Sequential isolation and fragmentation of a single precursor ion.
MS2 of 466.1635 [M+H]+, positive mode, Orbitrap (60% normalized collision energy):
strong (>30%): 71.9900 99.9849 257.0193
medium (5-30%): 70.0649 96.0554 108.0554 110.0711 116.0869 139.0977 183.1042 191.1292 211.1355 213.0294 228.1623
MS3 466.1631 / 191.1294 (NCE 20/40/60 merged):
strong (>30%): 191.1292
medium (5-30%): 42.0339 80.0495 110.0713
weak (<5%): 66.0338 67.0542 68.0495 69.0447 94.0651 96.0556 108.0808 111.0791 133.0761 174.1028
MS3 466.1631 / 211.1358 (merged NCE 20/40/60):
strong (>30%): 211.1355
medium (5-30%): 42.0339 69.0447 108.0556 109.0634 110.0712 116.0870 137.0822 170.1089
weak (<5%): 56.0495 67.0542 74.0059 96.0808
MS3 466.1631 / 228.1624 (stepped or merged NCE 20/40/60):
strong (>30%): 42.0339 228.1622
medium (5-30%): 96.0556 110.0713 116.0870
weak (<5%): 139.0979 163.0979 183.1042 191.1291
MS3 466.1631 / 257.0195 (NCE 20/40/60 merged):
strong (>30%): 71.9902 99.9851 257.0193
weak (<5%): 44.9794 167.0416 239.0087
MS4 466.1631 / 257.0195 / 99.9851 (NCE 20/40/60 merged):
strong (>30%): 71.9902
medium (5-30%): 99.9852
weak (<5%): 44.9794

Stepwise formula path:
C20H23F3N7OS+, minus C10H8F3N3OS gives C10H15N4+
C20H23F3N7OS+, minus C10H7F2N3OS gives C10H16FN4+
C20H23F3N7OS+, minus C10H4F2N2OS gives C10H19FN5+
formula: C20H22F3N7OS
class: Azoles / Thiazoles
smiles: C(=O)(Nc1cnn(C)c1N1CCC(N)C(F)CC1)c1nc(-c2c(F)cccc2F)sc1N
